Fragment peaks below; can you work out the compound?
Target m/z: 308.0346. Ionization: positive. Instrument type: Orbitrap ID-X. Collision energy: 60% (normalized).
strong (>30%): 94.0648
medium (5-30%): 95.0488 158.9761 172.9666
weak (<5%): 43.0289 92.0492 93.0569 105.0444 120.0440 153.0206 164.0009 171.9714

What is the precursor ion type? [M+H]+. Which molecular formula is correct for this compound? C14H11Cl2N3O. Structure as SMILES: O=C(NN=Cc1cccc(Cl)c1Cl)Nc1ccccc1.
